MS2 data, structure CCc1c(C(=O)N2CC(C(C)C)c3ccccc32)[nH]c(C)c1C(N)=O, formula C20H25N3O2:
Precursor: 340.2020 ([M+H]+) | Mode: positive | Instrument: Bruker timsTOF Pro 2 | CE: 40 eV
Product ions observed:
strong (>30%): 106.0655 162.0556 162.1283
medium (5-30%): 120.0812 132.0448 134.0604 146.0971 179.0823
